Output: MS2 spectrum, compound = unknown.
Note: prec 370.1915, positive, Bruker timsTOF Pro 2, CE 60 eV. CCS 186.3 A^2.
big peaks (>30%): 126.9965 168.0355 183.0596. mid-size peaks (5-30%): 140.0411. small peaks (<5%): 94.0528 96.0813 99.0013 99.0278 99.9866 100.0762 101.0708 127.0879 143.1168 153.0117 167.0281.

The [M+H]+ assignment implies a neutral mass of 370.1915 - 1.0073 = 369.1842 Da.
Considering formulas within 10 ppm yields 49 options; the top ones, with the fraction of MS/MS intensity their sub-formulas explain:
C16H33ClNO4P +1.8 ppm, 89%
C16H27N5O3S +2.1 ppm, 100%
C10H28N9O2PS +4.9 ppm, 97%
C11H25F2N9OS -7.7 ppm, 97%
Assigned: C16H27N5O3S; ppm error +2.1; rings + double bonds 6.
Diagnostic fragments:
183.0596 C8H11N2OS+, loss of C8H17N3O2
167.0281 C7H7N2OS+, loss of C9H21N3O2
153.0117 C6H5N2OS+, loss of C10H23N3O2
140.0411 C6H8N2S+, loss of C10H20N3O3
126.9965 C4H3N2OS+, loss of C12H25N3O2
101.0708 C4H9N2O+, loss of C12H19N3O2S
100.0762 C5H10NO+, loss of C11H18N4O2S; methylene-morpholinium
94.0528 C5H6N2+, loss of C11H22N3O3S
These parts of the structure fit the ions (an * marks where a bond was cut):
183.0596 *C(=O)Nc1ncc(C(C)(C)C)s1
126.9965 *C(=O)Nc1ncc(*)s1
101.0708 *CN(C)CC(N)=O
100.0762 *CC1CN(*)CCO1
Taken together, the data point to CN(CC(N)=O)CC1CN(C(=O)Nc2ncc(C(C)(C)C)s2)CCO1 (C16H27N5O3S).
